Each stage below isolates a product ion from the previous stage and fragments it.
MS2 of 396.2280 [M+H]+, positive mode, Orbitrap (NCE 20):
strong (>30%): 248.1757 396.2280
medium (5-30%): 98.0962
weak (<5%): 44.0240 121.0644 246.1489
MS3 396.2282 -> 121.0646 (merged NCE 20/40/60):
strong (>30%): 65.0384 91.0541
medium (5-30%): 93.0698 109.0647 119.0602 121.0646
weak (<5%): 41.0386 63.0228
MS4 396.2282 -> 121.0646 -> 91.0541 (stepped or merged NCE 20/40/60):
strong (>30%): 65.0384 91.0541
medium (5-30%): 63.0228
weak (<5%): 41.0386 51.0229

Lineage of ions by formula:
C23H30N3O3+ -(C15H21N3O2)-> C8H9O+ -(CH2O)-> C7H7+
Elemental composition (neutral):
C23H29N3O3
Putative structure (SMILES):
c1(OC)ccccc1CC(=O)N1CCC(Cn2nc3c(cc2=O)CCCC3)CC1
